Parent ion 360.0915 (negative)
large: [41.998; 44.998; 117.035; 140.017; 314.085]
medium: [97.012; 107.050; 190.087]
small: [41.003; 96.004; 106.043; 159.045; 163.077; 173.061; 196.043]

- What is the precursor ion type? [M+HCOO]-
- What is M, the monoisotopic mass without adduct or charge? 315.0929
- What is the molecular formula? C17H17NO3S
- Neutral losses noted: CH2O2 (formic acid from the adduct) to 314.085
- Indicative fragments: 41.998 = cyanate
- Structure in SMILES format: O=C(Cc1cccs1)NCCC(O)c1cc2ccccc2o1
- Instrument: Orbitrap ID-X, MSn scans merged into one pseudo-MS2
- Which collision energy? NCE 15/20/40/60 merged
